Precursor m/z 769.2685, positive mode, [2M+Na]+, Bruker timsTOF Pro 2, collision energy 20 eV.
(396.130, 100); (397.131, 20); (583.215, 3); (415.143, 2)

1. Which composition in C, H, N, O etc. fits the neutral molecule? C20H18F3N3O
